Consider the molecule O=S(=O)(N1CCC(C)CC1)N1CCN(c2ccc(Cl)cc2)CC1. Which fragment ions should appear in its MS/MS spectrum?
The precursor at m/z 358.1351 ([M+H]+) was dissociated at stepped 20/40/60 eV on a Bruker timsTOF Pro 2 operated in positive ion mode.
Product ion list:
s [30-100%]:
154.043 195.069 [C10H12ClN2+] 358.135 [C16H25ClN3O2S+]
m [5-30%]:
259.031 [C10H12ClN2O2S+]
w [0-5%]:
118.066 [C8H8N+] 119.073 [C8H9N+] 133.089 [C9H11N+] 139.019 138.011 [C7H5ClN+] 168.058 [C9H11ClN+] 166.043
Collision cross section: 182.2
